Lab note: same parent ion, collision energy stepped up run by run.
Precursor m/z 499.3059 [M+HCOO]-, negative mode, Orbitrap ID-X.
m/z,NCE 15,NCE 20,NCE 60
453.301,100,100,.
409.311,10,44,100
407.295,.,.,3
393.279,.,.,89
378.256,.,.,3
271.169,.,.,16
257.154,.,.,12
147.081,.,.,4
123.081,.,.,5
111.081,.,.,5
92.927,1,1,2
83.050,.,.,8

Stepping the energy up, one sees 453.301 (C29H41O4-) lose its lead to 409.311 (C28H41O2-).
Composition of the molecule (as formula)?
C29H42O4
How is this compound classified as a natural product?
Terpenoids / Steroids / Ergostane steroids
Molecular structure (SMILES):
C=C(CCC(C)C1CCC2C3=C(C(=O)CC21C)C1(C)CCC(=O)C(C)C1CC3)C(C)C(=O)O
State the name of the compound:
Antcin A
Family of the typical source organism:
Polyporaceae
